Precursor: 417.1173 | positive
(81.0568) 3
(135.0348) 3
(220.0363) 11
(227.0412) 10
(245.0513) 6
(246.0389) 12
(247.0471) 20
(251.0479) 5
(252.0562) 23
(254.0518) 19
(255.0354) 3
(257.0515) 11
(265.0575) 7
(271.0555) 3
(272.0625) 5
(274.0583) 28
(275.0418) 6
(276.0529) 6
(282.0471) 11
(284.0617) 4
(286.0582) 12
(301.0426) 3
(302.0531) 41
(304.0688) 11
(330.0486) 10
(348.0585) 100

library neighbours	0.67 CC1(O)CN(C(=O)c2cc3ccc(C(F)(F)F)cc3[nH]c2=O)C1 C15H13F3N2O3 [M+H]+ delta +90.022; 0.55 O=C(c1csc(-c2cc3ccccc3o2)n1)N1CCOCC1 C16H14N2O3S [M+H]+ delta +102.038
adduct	[M+H]+
neutral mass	416.1096
formula	C20H15F3N4O3
groups	carboxylic acid; primary amine; benzene ring; pyridine; piperidine; pyrrolidine; aryl fluoride
smiles	NC1C2CN(c3nc4c(cc3F)c(=O)c(C(=O)O)cn4-c3ccc(F)cc3F)CC12
name	Trovafloxacin
instrument	Orbitrap ID-X
collision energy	60% (normalized)
